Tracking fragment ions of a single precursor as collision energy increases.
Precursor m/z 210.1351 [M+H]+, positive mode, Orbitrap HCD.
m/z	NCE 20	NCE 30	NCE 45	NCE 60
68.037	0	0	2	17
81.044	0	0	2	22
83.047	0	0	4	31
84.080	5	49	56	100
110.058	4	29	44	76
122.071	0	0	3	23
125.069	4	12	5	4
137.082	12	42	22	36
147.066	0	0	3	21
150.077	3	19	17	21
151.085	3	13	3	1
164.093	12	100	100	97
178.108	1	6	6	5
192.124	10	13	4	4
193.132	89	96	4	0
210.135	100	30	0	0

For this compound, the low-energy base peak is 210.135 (C9H16N5O+) and the high-energy base peak is 84.080 (C5H10N+).
Question: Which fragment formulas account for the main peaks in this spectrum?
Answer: 193.132 C9H15N5+; 192.124 C9H14N5+; 164.093 C7H10N5+; 151.085 C6H9N5+; 150.077 C6H8N5+; 147.066 C7H7N4+; 137.082 C6H9N4+; 125.069 C4H7N5+
Question: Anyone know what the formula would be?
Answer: C9H15N5O
Question: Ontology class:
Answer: Organonitrogen compounds / Amines
Question: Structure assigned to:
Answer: minoxidil
Question: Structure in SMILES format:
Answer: C1CCCN(c2cc(N)n(O)c(=N)n2)C1
